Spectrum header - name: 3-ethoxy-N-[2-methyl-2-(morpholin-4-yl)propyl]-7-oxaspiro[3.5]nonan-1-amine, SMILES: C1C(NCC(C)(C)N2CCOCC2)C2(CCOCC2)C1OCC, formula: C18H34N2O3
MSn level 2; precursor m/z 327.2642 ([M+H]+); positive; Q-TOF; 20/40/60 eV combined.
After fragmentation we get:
(67.055, 6%) (C5H7+) | (77.039, 17%) (C6H5+) | (79.055, 11%) (C6H7+) | (81.070, 7%) (C6H9+) | (86.060, 8%) (C4H8NO+) | (91.055, 14%) (C7H7+) | (93.071, 21%) (C7H9+) | (95.050, 4%) (C6H7O+) | (95.086, 13%) (C7H11+) | (123.082, 15%) (C8H11O+) | (141.092, 10%) (C8H13O2+) | (142.124, 100%) (C8H16NO+) | (165.072, 7%) | (194.155, 6%) (C12H20NO+) | (240.196, 97%) (C14H26NO2+) | (327.265, 57%) (C18H35N2O3+)
Collision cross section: 178.9
